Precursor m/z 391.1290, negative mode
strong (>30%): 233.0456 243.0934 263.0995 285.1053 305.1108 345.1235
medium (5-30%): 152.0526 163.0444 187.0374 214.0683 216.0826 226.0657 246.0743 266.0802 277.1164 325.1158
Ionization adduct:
[M+HCOO]-
Which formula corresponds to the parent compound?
C16H18F4N2O2
Report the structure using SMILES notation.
CC(=O)NC1CCC(C(F)(F)F)N(C(=O)c2cc(C)cc(F)c2)C1
Instrument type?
Bruker timsTOF Pro 2
Collision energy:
40 eV
Collision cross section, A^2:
182.2
